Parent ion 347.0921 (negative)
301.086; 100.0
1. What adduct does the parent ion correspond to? [M+HCOO]-
2. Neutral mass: 302.0936
3. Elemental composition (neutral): C12H18N2O5S
4. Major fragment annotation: 301.086 C12H17N2O5S-
5. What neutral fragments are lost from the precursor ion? CH2O2 (formic acid from the adduct) to 301.086
6. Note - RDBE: 5
7. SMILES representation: CCC1COCCN1C(=O)c1coc(S(=O)(=O)NC)c1
8. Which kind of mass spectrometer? Orbitrap ID-X
9. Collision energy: NCE 20%
